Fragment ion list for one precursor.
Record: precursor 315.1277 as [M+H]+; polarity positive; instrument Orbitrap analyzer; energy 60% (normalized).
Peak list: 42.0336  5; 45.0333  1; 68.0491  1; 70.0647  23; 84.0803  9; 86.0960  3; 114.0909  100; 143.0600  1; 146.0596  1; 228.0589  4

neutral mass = 314.1201
precursor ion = C16H19N4OS+
fragments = 114.0909 C6H12NO+; 84.0803 C5H10N+; 70.0647 C4H8N+
formula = C16H18N4OS
rdbe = 10
groups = tertiary amine; thioether; benzene ring; pyridine; morpholine
smiles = c1ccc2c(c1)ccc1nnc(SCCN3CCOCC3)n12
